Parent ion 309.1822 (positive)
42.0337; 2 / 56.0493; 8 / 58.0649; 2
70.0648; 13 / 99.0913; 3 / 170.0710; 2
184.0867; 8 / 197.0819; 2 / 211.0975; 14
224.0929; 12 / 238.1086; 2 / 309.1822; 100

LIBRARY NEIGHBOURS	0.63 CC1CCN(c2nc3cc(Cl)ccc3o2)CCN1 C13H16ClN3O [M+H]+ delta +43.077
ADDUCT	[M+H]+
CANDIDATE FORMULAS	C17H20N6 (-0.1 ppm), C9H21F5N6 (+0.4 ppm), C19H23F3 (-0.8 ppm); 13 CHNOPSFCl formulas within 5 ppm
FORMULA	C17H20N6
FRAGMENTS	224.0929 C12H10N5+, 211.0975 C12H11N4+, 99.0913 C5H11N2+, 70.0648 C4H8N+, 56.0493 C3H6N+
SMILES	CN1CCN(c2cc3c(nn2)N2CCN3c3ccccc32)CC1
INSTRUMENT	Orbitrap ID-X
COLLISION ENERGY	NCE 20/60 merged
